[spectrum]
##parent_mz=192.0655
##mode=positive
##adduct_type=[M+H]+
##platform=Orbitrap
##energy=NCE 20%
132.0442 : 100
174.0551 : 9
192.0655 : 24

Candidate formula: C10H9NO3. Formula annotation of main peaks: 174.0551 C10H8NO2+; 132.0442 C8H6NO+. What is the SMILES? O=C(O)CC1NC(=O)c2ccccc21.
